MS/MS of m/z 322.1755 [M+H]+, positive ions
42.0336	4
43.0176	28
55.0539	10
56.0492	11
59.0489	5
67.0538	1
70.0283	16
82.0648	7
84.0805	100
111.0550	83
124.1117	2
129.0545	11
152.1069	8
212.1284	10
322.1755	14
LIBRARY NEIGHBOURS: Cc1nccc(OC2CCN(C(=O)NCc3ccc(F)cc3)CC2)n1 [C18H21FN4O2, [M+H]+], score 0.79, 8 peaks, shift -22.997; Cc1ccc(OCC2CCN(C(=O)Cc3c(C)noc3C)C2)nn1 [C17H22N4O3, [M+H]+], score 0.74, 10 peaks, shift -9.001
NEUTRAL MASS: 321.1689
FORMULA: C16H23N3O4
FRAGMENTS: 212.1284 C11H18NO3+, 129.0545 C6H9O3+, 111.0550 C5H7N2O+, 84.0805 C5H10N+, 70.0283 C3H4NO+, 56.0492 C3H6N+, 55.0539 C4H7+, 43.0176 C2H3O+
SMILES: C1CN(C(=O)C(C)(C)OC(C)=O)CCC1Oc1ccnc(C)n1
INSTRUMENT: Orbitrap ID-X
COLLISION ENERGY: stepped or merged NCE 15/20/60
